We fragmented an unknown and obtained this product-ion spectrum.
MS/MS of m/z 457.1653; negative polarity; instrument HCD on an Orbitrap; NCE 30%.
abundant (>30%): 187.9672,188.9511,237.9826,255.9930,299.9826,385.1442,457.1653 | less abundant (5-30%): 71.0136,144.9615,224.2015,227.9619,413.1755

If [M-H]- is correct, the neutral compound is 457.1653 + 1.0073 = 458.1726 Da.
A 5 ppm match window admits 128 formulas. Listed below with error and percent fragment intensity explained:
C15H27N10O3PS 0.0 ppm, 75%
C16H27ClN10O2S -0.4 ppm, 73%
C16H33Cl2N6O3P -0.7 ppm, 69%
C13H30N8O6S2 -0.9 ppm, 71%
C22H32Cl2N2O4 -2.9 ppm, 100%
Fragment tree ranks C22H32Cl2N2O4 first (-2.9 ppm, RDBE 7).
Explaining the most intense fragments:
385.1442 C19H27Cl2N2O2-, loss of C3H4O2
299.9826 C12H8Cl2NO4-, loss of C10H23N
255.9930 C11H8Cl2NO2-, loss of C11H23NO2
237.9826 C11H6Cl2NO-, loss of C11H25NO3
227.9619 C9H4Cl2NO2-, loss of C13H27NO2
187.9672 C7H4Cl2NO-, loss of C15H27NO3
71.0136 C3H3O2-, loss of C19H28Cl2N2O2
Q: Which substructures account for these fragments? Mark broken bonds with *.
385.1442 *C(NC(=O)c1ccc(Cl)c(Cl)c1)C(=O)N(CCCCC)CCCCC
299.9826 *C(=O)C(CCC(=O)O)NC(=O)c1ccc(Cl)c(Cl)c1
227.9619 *C(=O)C(*)NC(=O)c1ccc(Cl)c(Cl)c1
187.9672 *NC(=O)c1ccc(Cl)c(Cl)c1
Class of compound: Amino acids, peptides, and analogues
The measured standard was Lorglumide (C22H32Cl2N2O4), SMILES CCCCCN(CCCCC)C(=O)C(CCC(=O)O)NC(=O)c1ccc(Cl)c(Cl)c1.
